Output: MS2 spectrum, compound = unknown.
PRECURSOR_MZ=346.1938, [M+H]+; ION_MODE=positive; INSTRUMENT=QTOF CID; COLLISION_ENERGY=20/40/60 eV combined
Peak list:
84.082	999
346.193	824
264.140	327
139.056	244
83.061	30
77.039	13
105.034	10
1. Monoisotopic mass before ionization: 345.1853
2. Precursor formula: C19H25FN3O2+
3. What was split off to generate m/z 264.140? C4H6N2
4. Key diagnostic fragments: 84.082 = tetrahydropyridinium (piperidine type)
5. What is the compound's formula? C19H24FN3O2
6. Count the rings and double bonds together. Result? 9
7. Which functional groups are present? amide, methoxy, benzene ring, piperidine, imidazole, aryl fluoride
8. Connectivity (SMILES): COc1ccc(CCC(=O)N2CCCC(n3ccnc3C)C2)cc1F
